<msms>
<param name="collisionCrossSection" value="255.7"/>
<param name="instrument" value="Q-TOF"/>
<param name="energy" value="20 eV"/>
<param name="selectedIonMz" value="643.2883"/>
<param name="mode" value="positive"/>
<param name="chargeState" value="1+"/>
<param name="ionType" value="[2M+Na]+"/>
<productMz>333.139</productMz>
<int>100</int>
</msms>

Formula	C16H20F2N2O2
Rdbe	7
